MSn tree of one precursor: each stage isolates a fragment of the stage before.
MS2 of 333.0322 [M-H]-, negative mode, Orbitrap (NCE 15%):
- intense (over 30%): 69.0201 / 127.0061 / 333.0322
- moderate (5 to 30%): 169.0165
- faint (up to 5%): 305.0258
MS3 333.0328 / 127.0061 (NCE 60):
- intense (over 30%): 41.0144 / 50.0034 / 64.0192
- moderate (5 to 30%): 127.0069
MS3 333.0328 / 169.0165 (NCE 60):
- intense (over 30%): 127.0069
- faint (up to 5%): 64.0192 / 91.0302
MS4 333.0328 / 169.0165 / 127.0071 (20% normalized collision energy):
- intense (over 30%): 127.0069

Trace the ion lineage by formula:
C13H10ClN6OS-, minus C8H6N4OS gives C5H4ClN2-
C13H10ClN6OS-, minus C6H4N4S gives C7H6ClN2O-, minus C2H2O gives C5H4ClN2-
From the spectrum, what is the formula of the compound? C13H11ClN6OS. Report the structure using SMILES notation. O=C(CC(c1ccsc1)n1cnnn1)Nc1ccc(Cl)cn1.
